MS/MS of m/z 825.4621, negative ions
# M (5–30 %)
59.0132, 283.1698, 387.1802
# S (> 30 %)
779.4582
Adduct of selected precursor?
[M+HCOO]-
Based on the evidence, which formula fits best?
C42H68O13
Write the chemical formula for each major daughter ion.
779.4582 C42H67O13-, 283.1698 C19H23O2-, 59.0132 C2H3O2-
Which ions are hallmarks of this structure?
59.0132 = acetate or sugar cross-ring ion
Anyone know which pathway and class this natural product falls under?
Terpenoids / Triterpenoids / Oleanane triterpenoids
Which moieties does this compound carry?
alcohol, glycoside
Give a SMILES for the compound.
CC1OC(OC2CCC3(C)C(CCC4(C)C3C=CC3=C5CC(C)(C)CCC5(CO)C(O)CC34C)C2(C)CO)C(O)C(OC2OC(CO)C(O)C(O)C2O)C1O
Compound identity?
saikosaponin B
Most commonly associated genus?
Bupleurum
MS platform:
Orbitrap ID-X
Which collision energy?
NCE 20%
